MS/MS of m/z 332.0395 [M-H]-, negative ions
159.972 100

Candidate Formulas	C11H10ClF6N3 (+0.1 ppm), C13H17Cl2N3OS (-0.5 ppm), C9H16ClNO10 (+1.5 ppm), C10H15Cl2F2N3O3 (+2.8 ppm), C10H18Cl2FN3O2S (-3.9 ppm); 43 CHNOPSFCl formulas within 5 ppm
Formula	C13H17Cl2N3OS
Smiles	S=C(NCCN1CCOCC1)Nc1ccc(Cl)c(Cl)c1
Instrument	Orbitrap ID-X
Collision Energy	30% (normalized)
